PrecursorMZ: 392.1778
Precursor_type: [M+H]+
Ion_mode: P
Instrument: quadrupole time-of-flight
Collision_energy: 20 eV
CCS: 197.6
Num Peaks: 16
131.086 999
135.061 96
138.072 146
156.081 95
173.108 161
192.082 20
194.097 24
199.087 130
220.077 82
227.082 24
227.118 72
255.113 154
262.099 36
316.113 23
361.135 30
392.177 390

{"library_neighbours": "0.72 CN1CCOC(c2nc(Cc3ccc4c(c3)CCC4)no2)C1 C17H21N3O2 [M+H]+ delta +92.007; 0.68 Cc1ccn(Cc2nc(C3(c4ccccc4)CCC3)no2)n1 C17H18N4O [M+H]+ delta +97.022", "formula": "C23H22FN3O2", "fragments": "255.113 C15H15N2O2+, 138.072 C8H9FN+, 131.086 C10H11+", "smiles": "CN1C(=O)CC(c2nc(C3CCCc4ccccc43)no2)C1c1ccc(F)cc1"}
